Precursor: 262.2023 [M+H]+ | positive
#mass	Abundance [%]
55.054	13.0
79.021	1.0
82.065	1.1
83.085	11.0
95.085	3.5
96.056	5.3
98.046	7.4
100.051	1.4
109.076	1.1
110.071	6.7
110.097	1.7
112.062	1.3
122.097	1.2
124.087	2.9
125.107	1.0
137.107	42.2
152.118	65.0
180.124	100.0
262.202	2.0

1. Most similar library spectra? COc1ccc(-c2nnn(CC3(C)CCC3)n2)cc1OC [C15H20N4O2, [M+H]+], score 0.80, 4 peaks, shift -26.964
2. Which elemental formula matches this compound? C14H23N5
3. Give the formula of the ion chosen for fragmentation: C14H24N5+
4. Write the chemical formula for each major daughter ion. 180.124 C8H14N5+; 98.046 C2H4N5+; 95.085 C7H11+; 83.085 C6H11+; 55.054 C4H7+
5. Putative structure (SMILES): C1CCC(n2nnnc2N2CCC(C3CC3)C2)CC1
6. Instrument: Orbitrap ID-X
7. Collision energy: 30% (normalized)
